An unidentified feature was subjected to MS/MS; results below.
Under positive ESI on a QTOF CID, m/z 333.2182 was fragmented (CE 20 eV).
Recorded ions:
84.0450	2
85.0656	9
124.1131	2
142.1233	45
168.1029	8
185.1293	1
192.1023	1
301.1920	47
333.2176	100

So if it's [M+H]+, the molecule itself is 333.2182 - 1.0073 = 332.2109 Da.
10 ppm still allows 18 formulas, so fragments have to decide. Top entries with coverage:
C12H28N8OS +0.7 ppm, 100%
C19H28N2O3 +2.8 ppm, 100%
C13H29N6O2P +5.9 ppm, 100%
Rather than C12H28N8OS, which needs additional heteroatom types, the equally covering C19H28N2O3 is selected (+2.8 ppm, RDBE 7).
Fragment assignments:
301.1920 C18H25N2O2+, loss of methanol (CH4O)
168.1029 C9H14NO2+, loss of C10H15NO
142.1233 C8H16NO+, loss of C11H13NO2
85.0656 C5H9O+, loss of C14H20N2O2
The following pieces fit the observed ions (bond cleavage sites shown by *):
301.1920 *CC(Cc1ccccc1)NC(=O)N1CC(C)OC2(CCC2)C1
168.1029 *C(=O)N1CC(C)OC2(CCC2)C1
142.1233 *N1CC(C)OC2(CCC2)C1
85.0656 *CC1(O*)CCC1
Our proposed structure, COCC(Cc1ccccc1)NC(=O)N1CC(C)OC2(CCC2)C1, matches the formula C19H28N2O3.
